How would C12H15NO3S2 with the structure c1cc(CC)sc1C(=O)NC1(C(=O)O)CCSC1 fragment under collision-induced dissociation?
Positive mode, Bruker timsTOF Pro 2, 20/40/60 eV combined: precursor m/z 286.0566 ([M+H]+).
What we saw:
MZ  INTENSITY
139.022  100
123.998  9
96.003  9
111.027  3
102.038  3
77.039  3
CCS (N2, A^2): 160.7
